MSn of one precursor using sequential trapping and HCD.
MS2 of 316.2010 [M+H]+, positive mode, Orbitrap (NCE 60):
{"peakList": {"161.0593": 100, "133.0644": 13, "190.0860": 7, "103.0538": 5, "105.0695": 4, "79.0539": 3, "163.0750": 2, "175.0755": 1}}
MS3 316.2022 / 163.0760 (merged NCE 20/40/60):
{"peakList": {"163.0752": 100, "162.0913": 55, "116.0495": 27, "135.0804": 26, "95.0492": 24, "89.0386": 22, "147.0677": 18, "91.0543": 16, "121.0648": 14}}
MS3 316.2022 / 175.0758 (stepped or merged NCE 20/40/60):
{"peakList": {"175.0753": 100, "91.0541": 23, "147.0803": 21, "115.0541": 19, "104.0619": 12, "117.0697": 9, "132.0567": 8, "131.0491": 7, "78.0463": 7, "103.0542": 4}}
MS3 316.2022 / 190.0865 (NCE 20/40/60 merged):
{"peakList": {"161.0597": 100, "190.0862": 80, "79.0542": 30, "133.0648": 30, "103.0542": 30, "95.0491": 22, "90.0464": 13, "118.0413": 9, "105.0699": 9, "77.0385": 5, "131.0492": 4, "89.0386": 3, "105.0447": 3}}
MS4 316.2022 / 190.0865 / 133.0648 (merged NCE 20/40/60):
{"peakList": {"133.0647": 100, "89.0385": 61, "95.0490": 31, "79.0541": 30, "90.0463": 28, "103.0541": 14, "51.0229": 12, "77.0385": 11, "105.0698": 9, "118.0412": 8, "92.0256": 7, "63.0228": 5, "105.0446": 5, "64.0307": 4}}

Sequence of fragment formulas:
C18H26N3O2+, minus C8H15N3 gives C10H11O2+
C18H26N3O2+, minus C7H15N3 gives C11H11O2+
C18H26N3O2+, minus C7H14N2 gives C11H12NO2+, minus C2H3NO gives C9H9O+
Formula	C18H25N3O2
Smiles	c12c(OC)ccc(C(=O)N3CC4CCCC4(N)C3)c1CCNC2
